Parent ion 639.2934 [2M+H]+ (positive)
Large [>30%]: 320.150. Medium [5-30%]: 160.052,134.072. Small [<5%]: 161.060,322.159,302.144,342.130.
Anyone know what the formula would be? C18H17N5O
Fragment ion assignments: 320.150 C18H18N5O+; 160.052 C8H6N3O+; 134.072 C7H8N3+
Elucidated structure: CCn1ccc2cc(NC(=O)c3cnc4c(c3)ncn4C)ccc21
Any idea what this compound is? N-(1-ethyl-1H-indol-5-yl)-3-methyl-3H-imidazo[4,5-b]pyridine-6-carboxamide
Which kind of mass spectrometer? Bruker timsTOF Pro 2
Which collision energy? 20/40/60 eV combined
CCS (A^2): 260.1
